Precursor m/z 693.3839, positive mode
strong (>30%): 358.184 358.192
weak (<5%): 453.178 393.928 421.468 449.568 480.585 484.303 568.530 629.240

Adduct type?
[2M+Na]+
What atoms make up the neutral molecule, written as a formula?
C16H25N5O3
Total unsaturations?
7
MS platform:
Bruker timsTOF Pro 2
Collision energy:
60 eV
Collision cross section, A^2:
260.1
